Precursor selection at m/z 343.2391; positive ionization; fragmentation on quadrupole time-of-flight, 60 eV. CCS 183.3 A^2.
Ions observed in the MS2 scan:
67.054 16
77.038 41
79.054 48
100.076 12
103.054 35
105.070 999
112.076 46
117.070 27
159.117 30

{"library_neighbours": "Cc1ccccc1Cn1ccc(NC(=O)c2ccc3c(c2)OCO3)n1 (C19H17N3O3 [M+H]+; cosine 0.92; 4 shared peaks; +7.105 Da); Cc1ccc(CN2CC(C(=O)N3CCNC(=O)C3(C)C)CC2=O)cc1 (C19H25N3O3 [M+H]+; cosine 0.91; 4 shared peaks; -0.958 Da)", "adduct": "[M+H]+", "neutral_mass": "342.2307", "candidate_formulas": "C21H30N2O2 (+3.2 ppm), C15H32F2N2O4 (-3.5 ppm), C10H30N8O5 (-6.1 ppm), C26H30 (-8.6 ppm); 20 CHNOPSFCl formulas within 10 ppm", "formula": "C21H30N2O2", "rdbe": "8", "smiles": "C1(C(=O)NCC2(N3CCOCC3)CC2)(c2ccccc2C)CCCC1", "name": "1-(2-methylphenyl)-N-{[1-(morpholin-4-yl)cyclopropyl]methyl}cyclopentane-1-carboxamide"}
